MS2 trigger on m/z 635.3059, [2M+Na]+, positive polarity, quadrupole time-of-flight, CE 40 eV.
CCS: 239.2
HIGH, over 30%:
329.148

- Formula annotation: C16H22N2O4
- Which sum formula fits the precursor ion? C32H44N4NaO8+
- Can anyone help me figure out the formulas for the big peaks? 329.148 C16H22N2NaO4+
